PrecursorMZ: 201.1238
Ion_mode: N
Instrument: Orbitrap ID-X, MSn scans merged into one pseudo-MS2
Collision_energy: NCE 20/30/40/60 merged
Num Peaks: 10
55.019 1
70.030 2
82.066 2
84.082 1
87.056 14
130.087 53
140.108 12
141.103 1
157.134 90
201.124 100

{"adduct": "[M-H]-", "formula": "C9H18N2O3", "fragments": "157.134 C8H17N2O-, 130.087 C6H12NO2-, 87.056 C3H7N2O-", "neutral_losses": "CO2 (carbon dioxide) to 157.134", "class": "Amino acids, peptides, and analogues", "np_class": "Amino acids and Peptides; Small peptides; Dipeptides", "name": "l-alanyl-l-leucine", "smiles": "CC(C)CC(NC(=O)C(C)N)C(=O)O"}
